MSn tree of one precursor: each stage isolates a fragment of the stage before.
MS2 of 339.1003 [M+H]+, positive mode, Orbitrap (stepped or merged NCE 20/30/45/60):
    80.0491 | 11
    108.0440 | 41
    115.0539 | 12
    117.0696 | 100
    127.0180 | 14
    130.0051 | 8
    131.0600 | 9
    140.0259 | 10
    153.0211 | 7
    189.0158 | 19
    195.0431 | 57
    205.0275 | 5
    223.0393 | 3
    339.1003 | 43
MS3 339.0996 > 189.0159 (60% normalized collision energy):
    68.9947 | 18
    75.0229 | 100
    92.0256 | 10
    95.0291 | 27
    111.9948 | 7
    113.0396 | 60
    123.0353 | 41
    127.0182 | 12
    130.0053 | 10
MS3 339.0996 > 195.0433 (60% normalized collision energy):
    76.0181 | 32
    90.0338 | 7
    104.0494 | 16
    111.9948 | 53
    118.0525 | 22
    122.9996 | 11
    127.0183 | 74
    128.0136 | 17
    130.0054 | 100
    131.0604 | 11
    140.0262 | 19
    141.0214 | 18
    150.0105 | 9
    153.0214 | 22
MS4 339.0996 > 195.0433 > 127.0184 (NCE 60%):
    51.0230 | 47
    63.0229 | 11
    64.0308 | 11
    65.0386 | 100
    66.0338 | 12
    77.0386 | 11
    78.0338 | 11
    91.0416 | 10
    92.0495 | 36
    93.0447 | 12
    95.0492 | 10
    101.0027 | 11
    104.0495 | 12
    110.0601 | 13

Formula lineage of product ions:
C18H16ClN4O+ -(C10H8O)-> C8H8ClN4+
- Chemical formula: C18H15ClN4O
- 2D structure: O=C(Nc1ccn(-c2ncccc2Cl)n1)C1CCc2ccccc21
